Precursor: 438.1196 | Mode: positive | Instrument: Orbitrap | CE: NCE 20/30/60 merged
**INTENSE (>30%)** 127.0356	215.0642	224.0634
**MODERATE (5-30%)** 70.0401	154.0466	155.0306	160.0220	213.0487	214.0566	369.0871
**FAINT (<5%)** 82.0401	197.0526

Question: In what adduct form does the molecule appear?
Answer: [M+H]+
Question: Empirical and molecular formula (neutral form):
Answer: C22H17F2N5OS
Question: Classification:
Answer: Benzene and substituted derivatives / Phenylpropanes
Question: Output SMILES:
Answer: CC(c1nc(-c2ccc(C#N)cc2)cs1)C(O)(Cn1cncn1)c1ccc(F)cc1F
Question: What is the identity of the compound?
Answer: Ravuconazole
